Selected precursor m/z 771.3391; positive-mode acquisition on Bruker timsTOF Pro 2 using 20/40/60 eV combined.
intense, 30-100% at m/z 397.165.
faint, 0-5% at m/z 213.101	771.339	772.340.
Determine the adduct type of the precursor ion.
[2M+Na]+
Neutral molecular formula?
C22H22N4O2
Precursor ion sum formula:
C44H44N8NaO4+
Report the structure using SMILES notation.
O=C(NCc1cccc2cccnc12)N1CC2CC(C1)c1cccc(=O)n1C2
